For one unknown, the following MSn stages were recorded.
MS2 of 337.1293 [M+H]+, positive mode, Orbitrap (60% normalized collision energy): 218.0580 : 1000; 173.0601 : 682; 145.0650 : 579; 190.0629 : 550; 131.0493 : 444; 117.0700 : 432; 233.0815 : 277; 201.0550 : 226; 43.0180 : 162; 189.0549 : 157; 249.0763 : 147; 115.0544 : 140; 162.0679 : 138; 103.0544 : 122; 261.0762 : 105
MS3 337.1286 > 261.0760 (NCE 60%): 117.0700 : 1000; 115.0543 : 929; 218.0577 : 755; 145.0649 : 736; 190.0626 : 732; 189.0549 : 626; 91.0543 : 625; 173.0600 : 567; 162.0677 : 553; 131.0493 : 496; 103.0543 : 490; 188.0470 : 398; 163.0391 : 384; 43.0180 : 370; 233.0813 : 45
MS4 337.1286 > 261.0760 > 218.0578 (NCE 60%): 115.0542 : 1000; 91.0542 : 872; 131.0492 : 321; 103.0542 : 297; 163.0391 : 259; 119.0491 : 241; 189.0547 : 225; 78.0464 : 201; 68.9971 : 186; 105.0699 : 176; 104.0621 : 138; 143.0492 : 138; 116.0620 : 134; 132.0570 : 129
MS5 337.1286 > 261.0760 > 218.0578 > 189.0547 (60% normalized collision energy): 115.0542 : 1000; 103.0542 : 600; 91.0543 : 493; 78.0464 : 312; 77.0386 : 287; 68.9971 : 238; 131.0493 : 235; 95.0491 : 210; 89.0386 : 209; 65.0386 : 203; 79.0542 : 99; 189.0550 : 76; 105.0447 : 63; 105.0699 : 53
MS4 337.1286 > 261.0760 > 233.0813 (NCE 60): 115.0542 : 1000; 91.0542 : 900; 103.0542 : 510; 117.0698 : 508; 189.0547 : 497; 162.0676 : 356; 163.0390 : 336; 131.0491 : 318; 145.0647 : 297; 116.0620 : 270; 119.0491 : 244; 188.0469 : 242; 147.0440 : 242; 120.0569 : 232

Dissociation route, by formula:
C17H21O7+ -(C3H8O2)-> C14H13O5+ -(C2H3O)-> C12H10O4+ -(CHO)-> C11H9O3+
C17H21O7+ -(C3H8O2)-> C14H13O5+ -(CO)-> C13H13O4+
FORMULA: C17H20O7
SMILES: COCCOCCc1c(C)c2cc(OC)c(O)c(C=O)c2oc1=O
